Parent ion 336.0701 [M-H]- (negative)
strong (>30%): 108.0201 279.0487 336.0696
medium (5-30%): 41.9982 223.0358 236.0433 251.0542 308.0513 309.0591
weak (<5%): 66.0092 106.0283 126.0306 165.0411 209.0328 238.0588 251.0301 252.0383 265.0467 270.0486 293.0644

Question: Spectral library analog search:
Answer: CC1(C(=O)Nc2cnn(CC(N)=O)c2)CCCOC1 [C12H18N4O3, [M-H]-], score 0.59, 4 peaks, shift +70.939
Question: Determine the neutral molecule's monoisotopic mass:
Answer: 337.0787
Question: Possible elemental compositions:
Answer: C10H17FN5O3PS (0.0 ppm), C14H10F3N5O2 (-3.8 ppm), C10H15N3O10 (+4.8 ppm); 42 CHNOPSFCl formulas within 5 ppm
Question: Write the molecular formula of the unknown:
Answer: C14H10F3N5O2
Question: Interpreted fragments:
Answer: 41.9982 CNO-
Question: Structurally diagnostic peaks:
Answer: 41.9982 = cyanate
Question: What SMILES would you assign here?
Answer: Cn1nc(-c2ccc(C(F)(F)F)cc2)nc2c(=O)n(C)c(=O)nc1-2
Question: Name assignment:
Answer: Walrycin B
Question: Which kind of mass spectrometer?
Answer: Orbitrap ID-X, MSn scans merged into one pseudo-MS2
Question: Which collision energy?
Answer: stepped or merged NCE 20/30/40/60
